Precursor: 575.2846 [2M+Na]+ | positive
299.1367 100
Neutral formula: C15H20N2O3. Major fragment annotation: 299.1367 C15H20N2NaO3+. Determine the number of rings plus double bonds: 7. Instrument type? Bruker timsTOF Pro 2. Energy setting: 40 eV. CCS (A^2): 240.4.
